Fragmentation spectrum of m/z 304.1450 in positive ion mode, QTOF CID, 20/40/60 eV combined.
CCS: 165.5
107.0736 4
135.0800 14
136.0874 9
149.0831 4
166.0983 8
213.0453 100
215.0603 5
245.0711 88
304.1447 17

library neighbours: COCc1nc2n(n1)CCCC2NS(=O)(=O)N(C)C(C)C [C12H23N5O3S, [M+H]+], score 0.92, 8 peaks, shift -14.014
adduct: [M+H]+
candidate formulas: C11H21N5O3S (+4.0 ppm), C9H18FN9S (-4.2 ppm), C10H23ClFN3O4 (+5.3 ppm), C13H19F2N3O3 (-5.7 ppm), C16H21N3OS (-9.3 ppm); 29 CHNOPSFCl formulas within 10 ppm
formula: C11H21N5O3S
fragments: 245.0711 C8H13N4O3S+; 213.0453 C7H9N4O2S+; 136.0874 C7H10N3+
rdbe: 4
smiles: CCN(C)S(=O)(=O)NC1CCCn2nc(COC)nc21
